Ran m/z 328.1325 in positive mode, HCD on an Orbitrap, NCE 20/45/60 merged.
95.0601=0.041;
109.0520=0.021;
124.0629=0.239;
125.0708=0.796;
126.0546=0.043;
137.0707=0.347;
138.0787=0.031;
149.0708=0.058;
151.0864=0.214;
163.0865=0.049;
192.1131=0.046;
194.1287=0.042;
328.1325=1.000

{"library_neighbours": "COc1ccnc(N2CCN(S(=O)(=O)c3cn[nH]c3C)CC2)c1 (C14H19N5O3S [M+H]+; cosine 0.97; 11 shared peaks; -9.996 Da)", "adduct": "[M+H]+", "formula": "C14H21N3O4S", "fragments": "194.1287 C10H16N3O+, 192.1131 C10H14N3O+, 163.0865 C9H11N2O+, 151.0864 C8H11N2O+, 149.0708 C8H9N2O+, 137.0707 C7H9N2O+, 125.0708 C6H9N2O+, 124.0629 C6H8N2O+", "smiles": "COc1ccnc(N2CCN(S(=O)(=O)C3CCOC3)CC2)c1"}
